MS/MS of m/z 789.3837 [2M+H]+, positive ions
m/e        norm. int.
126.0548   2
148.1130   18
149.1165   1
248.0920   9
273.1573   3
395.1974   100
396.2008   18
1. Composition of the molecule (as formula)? C23H26N2O4
2. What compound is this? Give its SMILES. C1(C(=O)N2CCOc3cc(O)ccc3C2)CC(=O)N(c2c(C)cc(C)cc2C)C1
3. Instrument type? Bruker timsTOF Pro 2
4. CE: 20/40/60 eV combined
5. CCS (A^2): 272.5
